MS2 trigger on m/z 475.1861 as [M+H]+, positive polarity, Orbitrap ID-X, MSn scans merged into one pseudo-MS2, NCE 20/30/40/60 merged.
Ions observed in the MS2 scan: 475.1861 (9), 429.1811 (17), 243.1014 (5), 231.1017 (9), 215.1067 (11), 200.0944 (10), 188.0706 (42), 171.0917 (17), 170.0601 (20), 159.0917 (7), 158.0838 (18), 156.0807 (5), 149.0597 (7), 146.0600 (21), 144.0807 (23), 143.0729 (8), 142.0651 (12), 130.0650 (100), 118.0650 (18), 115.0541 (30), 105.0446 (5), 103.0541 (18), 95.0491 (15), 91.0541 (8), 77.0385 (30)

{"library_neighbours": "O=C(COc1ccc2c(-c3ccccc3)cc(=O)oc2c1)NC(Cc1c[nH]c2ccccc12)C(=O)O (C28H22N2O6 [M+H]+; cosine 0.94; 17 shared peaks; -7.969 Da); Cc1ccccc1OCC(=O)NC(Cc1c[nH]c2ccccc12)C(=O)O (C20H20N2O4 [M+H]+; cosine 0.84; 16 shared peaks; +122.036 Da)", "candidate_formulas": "C27H26N2O6 (-0.6 ppm), C23H28ClFN6S (+4.1 ppm), C15H30N4O13 (-4.5 ppm); 140 CHNOPSFCl formulas within 5 ppm", "formula": "C27H26N2O6", "fragments": "188.0706 C11H10NO2+; 144.0807 C10H10N+; 130.0650 C9H8N+; 115.0541 C9H7+; 77.0385 C6H5+", "name": "EiM07-17243", "smiles": "Cc1c(OCC(=O)NC(Cc2c[nH]c3ccccc23)C(=O)O)ccc2c3c(c(=O)oc12)CCCC3"}
